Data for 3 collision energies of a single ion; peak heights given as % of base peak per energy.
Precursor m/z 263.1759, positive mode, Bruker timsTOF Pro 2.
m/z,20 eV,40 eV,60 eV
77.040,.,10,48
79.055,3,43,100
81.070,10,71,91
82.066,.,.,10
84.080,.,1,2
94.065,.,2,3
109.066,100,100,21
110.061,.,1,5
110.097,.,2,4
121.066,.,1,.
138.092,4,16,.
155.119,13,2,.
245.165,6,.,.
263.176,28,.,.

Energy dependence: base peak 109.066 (C7H9O+) at low CE -> 79.055 (C6H7+) at high CE.
Question: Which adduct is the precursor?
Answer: [M+H]+
Question: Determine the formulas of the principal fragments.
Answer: 155.119 C8H15N2O+, 138.092 C8H12NO+, 109.066 C7H9O+, 82.066 C5H8N+, 81.070 C6H9+, 79.055 C6H7+, 77.040 C6H5+
Question: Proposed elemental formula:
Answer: C15H22N2O2
Question: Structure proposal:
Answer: O=C1CCC(NC(=O)C2C3CCCC32)C2(CCC2)N1
